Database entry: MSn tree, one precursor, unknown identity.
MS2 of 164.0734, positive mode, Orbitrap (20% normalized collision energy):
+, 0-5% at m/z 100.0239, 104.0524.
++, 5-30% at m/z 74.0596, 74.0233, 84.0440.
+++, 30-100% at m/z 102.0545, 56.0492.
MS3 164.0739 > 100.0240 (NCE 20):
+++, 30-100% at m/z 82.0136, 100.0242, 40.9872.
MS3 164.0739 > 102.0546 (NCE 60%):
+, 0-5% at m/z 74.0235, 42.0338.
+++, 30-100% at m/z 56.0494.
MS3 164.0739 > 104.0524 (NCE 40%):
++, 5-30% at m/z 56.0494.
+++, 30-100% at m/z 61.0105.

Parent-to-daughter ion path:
C6H14NO2S+ -(C2H6S)-> C4H8NO2+
C6H14NO2S+ -(C2H4O2)-> C4H10NS+
- Adduct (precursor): [M]+
- Which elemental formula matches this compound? C6H14NO2S+
- Metabolite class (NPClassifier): Amino acids and Peptides > Small peptides
- Identified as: S-Methyl-L-methionine
- Give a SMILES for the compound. C[S+](C)CCC(N)C(=O)O
- Predominant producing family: Brassicaceae
